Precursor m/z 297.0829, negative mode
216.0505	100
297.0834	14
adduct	[M-H]-
neutral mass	298.0900
candidate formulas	C10H18O10 (+0.6 ppm), C12H15FN4O2S (+0.7 ppm), C10H17F2N2O4P (+2.6 ppm), C7H16ClFN8S (+3.5 ppm), C17H12F2N2O (-5.3 ppm); 45 CHNOPSFCl formulas within 10 ppm
formula	C12H15FN4O2S
name	4-fluoro-N,3,5-trimethyl-N-[(4H-1,2,4-triazol-3-yl)methyl]benzene-1-sulfonamide
smiles	Cc1cc(S(=O)(=O)N(C)Cc2nnc[nH]2)cc(C)c1F
instrument	Bruker timsTOF Pro 2
collision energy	20 eV
ccs	162.0
